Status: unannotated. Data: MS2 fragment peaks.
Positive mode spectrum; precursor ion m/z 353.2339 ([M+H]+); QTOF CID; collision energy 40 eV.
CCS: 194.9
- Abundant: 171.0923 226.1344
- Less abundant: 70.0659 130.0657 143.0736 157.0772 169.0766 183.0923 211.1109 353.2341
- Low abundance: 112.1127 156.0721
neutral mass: 352.2263
fragments: 226.1344 C14H16N3+, 183.0923 C12H11N2+, 171.0923 C11H11N2+, 157.0772 C10H9N2+, 70.0659 C4H8N+
formula: C21H28N4O
smiles: CC1CCCCN1C(=O)CN1CCN(c2ccnc3ccccc23)CC1
name: 1-(2-methylpiperidin-1-yl)-2-[4-(quinolin-4-yl)piperazin-1-yl]ethan-1-one
